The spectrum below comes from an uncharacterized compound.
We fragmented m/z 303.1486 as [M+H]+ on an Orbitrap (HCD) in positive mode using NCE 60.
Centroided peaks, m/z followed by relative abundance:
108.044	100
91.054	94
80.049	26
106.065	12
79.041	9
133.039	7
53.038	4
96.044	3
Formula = C20H18N2O
Smiles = O=C(c1cccnc1)N(Cc1ccccc1)Cc1ccccc1
